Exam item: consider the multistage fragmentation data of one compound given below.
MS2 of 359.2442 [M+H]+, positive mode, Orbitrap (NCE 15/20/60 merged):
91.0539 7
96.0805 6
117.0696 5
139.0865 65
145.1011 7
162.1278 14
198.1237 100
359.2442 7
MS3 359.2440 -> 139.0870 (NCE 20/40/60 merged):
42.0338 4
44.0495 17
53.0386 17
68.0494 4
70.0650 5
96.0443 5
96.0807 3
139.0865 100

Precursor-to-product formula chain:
C20H31N4O2+ -(C13H20N2O)-> C7H11N2O+
{"formula": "C20H30N4O2", "smiles": "CNC(=O)CN1CCC(NC(=O)N2CCC(c3ccccc3)CC2)CC1"}
